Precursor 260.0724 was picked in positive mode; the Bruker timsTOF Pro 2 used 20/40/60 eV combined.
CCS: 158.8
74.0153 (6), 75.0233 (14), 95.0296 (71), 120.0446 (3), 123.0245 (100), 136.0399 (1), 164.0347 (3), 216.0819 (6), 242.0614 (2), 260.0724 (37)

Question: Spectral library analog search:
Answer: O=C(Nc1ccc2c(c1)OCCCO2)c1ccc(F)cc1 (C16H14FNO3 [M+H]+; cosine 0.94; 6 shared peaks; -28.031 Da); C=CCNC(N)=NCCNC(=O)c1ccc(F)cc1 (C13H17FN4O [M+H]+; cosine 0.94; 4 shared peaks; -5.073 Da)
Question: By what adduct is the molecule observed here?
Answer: [M+H]+
Question: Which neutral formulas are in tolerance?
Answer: C8H18ClNO4S (+2.4 ppm), C14H10FNO3 (+2.5 ppm), C7H7F2N7O2 (+8.5 ppm); 29 CHNOPSFCl formulas within 10 ppm
Question: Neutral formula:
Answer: C14H10FNO3
Question: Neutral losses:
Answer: CO2 (carbon dioxide) to 216.0819
Question: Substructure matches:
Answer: carboxylic acid; amide; benzene ring; aryl fluoride
Question: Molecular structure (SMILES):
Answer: O=C(O)c1ccc(NC(=O)c2ccc(F)cc2)cc1
Question: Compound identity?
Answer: 4-(4-fluorobenzamido)benzoic acid
